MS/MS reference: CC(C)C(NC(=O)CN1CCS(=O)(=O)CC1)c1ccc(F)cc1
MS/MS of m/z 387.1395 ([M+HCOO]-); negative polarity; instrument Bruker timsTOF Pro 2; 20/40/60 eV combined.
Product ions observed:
| m/z | RelativeIntensity |
| ---: | ---: |
| 78.986 | 44 |
| 180.071 | 63 |
| 223.126 | 486 |
| 234.117 | 21 |
| 235.124 | 36 |
| 249.141 | 190 |
| 277.173 | 119 |
| 341.134 | 999 |
| 343.132 | 43 |
Collision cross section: 187.7
